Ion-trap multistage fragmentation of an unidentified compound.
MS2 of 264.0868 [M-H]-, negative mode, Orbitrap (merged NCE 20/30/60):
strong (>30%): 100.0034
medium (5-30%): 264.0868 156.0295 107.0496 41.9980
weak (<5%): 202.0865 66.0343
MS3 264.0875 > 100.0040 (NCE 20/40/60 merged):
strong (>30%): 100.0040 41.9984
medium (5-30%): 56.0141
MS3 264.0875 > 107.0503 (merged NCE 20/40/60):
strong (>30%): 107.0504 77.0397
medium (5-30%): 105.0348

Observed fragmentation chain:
C13H14NO5- -(C10H12O2)-> C3H2NO3-
C13H14NO5- -(C6H7NO4)-> C7H7O-
Formula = C13H15NO5
Smiles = c1cccc(COC(=O)N2CCC(O)C2C(=O)O)c1
